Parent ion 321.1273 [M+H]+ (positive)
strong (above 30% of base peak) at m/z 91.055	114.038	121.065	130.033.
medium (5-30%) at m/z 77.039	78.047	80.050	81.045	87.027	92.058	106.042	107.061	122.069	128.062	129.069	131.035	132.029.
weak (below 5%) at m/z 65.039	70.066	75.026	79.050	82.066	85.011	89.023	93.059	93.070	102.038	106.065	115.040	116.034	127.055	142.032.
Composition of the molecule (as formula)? C16H20N2O3S. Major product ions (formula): 130.033 C5H8NOS+; 121.065 C8H9O+; 91.055 C7H7+. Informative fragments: 91.055 = benzyl/tropylium, 77.039 = phenyl. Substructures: amide, methoxy, benzene ring, thiazole. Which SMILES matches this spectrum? COc1cccc(CNC(=O)CCn2c(C)c(C)sc2=O)c1. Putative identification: 3-(4,5-dimethyl-2-oxo-2,3-dihydro-1,3-thiazol-3-yl)-N-[(3-methoxyphenyl)methyl]propanamide. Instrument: Bruker timsTOF Pro 2. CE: 60 eV. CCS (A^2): 180.3.
